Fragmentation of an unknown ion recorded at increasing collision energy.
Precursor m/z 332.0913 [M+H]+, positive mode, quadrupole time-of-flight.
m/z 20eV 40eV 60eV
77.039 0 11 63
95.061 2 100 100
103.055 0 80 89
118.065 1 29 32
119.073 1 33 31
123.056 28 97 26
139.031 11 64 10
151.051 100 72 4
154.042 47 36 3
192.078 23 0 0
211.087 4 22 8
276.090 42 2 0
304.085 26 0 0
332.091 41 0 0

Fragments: 154.042 C8H9ClN+, 139.031 C8H8Cl+, 119.073 C8H9N+, 118.065 C8H8N+, 103.055 C8H7+, 77.039 C6H5+
Formula: C15H14ClN5O2
Smiles: Cc1cn2nnc(C(=O)NCCc3ccccc3Cl)c2c(=O)[nH]1
